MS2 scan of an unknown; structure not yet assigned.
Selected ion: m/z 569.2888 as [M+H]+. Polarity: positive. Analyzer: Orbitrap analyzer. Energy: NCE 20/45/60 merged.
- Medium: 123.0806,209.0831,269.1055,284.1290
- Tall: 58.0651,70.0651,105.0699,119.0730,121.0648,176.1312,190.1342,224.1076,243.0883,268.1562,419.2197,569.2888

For [M+H]+ the neutral molecule weighs 569.2888 - 1.0073 = 568.2815.
Even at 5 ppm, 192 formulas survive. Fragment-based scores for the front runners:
C30H41N4O5P +0.1 ppm, 100%
C31H41ClN4O4 -0.2 ppm, 100%
C32H36N6O4 +3.0 ppm, 100%
Rather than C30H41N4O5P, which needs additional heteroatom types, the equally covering C32H36N6O4 is selected (+3.0 ppm, RDBE 18).
So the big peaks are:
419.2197 C23H27N6O2+, loss of C9H10O2
268.1562 C15H18N5+, loss of C17H19NO4
243.0883 C12H11N4O2+, loss of C20H26N2O2
176.1312 C11H16N2+, loss of C21H21N4O4
105.0699 C8H9+, loss of C24H28N6O4
Observed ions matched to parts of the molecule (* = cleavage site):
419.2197 *N(c1ccnc(Nc2ccc(N3CCN(C)CC3)cc2)n1)c1ccc(OC)cc1OC
268.1562 *c1ccnc(Nc2ccc(N3CCN(C)CC3)cc2)n1
243.0883 *Nc1nccc(N(*)c2ccc(OC)cc2OC)n1
176.1312 *c1ccc(N2CCN(C)CC2)cc1
Ontology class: Piperazines
Spectrum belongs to WH-4-023 (C32H36N6O4); structure given as COc1ccc(N(C(=O)Oc2c(C)cccc2C)c2ccnc(Nc3ccc(N4CCN(C)CC4)cc3)n2)c(OC)c1.
